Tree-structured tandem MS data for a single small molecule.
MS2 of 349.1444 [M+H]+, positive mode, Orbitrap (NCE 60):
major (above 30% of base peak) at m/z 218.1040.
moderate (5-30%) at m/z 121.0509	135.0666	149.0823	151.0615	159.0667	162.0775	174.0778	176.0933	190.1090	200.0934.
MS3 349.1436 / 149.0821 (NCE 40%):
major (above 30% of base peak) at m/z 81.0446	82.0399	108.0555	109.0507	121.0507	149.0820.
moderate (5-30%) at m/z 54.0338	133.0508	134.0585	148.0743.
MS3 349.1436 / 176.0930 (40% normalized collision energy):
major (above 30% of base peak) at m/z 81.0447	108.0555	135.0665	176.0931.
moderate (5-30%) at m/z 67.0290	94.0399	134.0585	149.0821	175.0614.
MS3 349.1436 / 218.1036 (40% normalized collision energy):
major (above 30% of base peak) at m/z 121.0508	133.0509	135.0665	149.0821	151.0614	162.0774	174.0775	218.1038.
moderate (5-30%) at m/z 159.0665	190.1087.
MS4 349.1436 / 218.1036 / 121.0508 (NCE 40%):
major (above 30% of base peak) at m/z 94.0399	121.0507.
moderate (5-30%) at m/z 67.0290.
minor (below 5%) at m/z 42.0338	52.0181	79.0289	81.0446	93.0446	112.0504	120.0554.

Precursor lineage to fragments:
C15H21N6O2S+, minus C7H11NO2S gives C8H10N5+
C15H21N6O2S+, minus C5H9NOS gives C10H12N5O+, minus C5H7NO gives C5H5N4+
Composition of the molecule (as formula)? C15H20N6O2S
Translate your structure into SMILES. Cc1nnc2c(N3CCOC(C(=O)N4CCSCC4)C3)nccn12
